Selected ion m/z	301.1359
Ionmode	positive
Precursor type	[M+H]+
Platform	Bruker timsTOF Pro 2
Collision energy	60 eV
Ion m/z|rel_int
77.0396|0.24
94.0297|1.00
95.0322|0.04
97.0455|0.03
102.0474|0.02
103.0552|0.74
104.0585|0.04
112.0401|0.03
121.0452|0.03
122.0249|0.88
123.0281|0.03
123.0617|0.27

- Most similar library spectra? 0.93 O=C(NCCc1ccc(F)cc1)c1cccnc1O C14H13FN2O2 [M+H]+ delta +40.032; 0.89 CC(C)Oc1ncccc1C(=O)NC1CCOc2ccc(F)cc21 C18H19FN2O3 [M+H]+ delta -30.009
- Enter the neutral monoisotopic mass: 300.1274
- What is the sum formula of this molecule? C17H17FN2O2
- How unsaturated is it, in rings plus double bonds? 10
- Exam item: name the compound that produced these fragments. N-cyclopropyl-N-[2-(3-fluorophenyl)ethyl]-2-hydroxypyridine-3-carboxamide
- SMILES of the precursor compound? O=C(c1cccnc1O)N(CCc1cccc(F)c1)C1CC1
